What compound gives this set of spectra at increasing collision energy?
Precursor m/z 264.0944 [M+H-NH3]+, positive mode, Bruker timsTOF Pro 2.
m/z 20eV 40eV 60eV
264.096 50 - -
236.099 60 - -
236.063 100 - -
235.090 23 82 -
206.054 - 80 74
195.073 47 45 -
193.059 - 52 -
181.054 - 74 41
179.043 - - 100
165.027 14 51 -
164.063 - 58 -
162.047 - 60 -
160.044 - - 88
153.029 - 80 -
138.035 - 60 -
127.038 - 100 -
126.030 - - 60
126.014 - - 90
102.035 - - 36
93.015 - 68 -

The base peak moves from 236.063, C11H8F2N3O+, at the lowest energy to 179.043, C9H5F2N2+, at the highest.
For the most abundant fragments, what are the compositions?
236.099 C12H12F2N3+; 236.063 C11H8F2N3O+; 206.054 C10H6F2N3+; 195.073 C10H9F2N2+; 193.059 C10H7F2N2+; 179.043 C9H5F2N2+; 165.027 C8H3F2N2+; 126.030 C7H4F2+
Formula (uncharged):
C13H14F2N4O
Enter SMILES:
Fc1cc(C#N)cc(F)c1N1CCCN(C(N)=O)CC1
Annotated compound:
4-(4-cyano-2,6-difluorophenyl)-1,4-diazepane-1-carboxamide
